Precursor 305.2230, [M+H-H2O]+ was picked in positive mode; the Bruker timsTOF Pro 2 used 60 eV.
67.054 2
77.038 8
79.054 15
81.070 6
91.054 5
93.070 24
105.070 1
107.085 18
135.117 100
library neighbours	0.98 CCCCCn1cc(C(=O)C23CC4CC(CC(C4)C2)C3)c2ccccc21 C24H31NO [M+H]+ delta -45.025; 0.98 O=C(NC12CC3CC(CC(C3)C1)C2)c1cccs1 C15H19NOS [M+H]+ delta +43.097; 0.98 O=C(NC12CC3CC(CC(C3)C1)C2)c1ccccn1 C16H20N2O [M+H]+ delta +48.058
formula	C18H30N2O3
fragments	135.117 C10H15+, 107.085 C8H11+, 93.070 C7H9+
groups	amide; alcohol
smiles	CC(NC(=O)C12CC3CC(CC(C3)C1)C2)C(=O)NC(C)(C)CO
name	2-[(adamantan-1-yl)formamido]-N-(1-hydroxy-2-methylpropan-2-yl)propanamide
